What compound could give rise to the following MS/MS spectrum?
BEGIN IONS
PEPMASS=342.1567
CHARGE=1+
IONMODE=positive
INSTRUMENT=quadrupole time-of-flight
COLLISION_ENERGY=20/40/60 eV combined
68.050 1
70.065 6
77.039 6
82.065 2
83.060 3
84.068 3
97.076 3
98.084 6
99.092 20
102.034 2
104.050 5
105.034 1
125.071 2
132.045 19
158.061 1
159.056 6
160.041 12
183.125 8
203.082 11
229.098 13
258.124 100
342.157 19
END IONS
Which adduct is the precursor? [M+H]+
Formula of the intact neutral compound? C17H19N5O3
Give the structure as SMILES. Cc1nc(CN2CCN(C(=O)Cc3noc4ccccc34)CC2)no1
